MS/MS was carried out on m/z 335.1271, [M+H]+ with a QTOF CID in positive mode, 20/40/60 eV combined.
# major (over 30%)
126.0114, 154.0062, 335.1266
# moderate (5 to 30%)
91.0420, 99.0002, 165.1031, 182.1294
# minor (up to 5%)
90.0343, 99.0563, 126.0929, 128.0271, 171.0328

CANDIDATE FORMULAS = C16H19ClN4O2 (+0.5 ppm), C15H19N4O3P (+1.0 ppm), C12H25Cl2FN2O3 (-8.4 ppm), C15H24FO3PS (+9.1 ppm); 77 CHNOPSFCl formulas within 10 ppm
FORMULA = C16H19ClN4O2
FRAGMENTS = 182.1294 C9H16N3O+; 165.1031 C9H13N2O+; 154.0062 C7H5ClNO+; 126.0114 C6H5ClN+; 91.0420 C6H5N+
SMILES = Cc1nnc(CC2CCC(NC(=O)c3cncc(Cl)c3C)C2)o1
